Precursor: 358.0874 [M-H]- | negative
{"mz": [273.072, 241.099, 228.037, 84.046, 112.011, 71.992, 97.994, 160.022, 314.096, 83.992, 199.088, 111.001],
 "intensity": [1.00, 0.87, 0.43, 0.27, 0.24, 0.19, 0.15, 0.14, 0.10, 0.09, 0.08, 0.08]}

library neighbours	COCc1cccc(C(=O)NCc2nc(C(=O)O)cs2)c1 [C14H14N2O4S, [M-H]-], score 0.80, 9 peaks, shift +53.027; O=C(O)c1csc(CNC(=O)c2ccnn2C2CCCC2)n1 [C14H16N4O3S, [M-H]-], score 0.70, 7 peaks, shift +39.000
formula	C17H17N3O4S
smiles	O=C(NCc1nc(C(=O)O)cs1)c1cccc(CN2CCCC2=O)c1
instrument	Bruker timsTOF Pro 2
collision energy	40 eV
ccs	185.5
